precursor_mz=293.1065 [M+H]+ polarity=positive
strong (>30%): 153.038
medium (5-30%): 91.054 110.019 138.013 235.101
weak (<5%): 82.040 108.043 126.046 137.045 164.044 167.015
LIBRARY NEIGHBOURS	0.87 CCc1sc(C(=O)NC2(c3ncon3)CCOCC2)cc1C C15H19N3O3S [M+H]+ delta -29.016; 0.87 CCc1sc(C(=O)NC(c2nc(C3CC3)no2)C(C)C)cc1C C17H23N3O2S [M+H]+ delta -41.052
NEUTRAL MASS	292.0994
FORMULA	C13H16N4O2S
FRAGMENTS	235.101 C11H15N4S+; 153.038 C8H9OS+; 137.045 C5H5N4O+; 110.019 C6H6S+; 82.040 C3H4N3+
SMILES	CCc1sc(C(=O)Nc2cnn(CC(N)=O)c2)cc1C
INSTRUMENT	Bruker timsTOF Pro 2
COLLISION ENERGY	40 eV
CCS	250.9
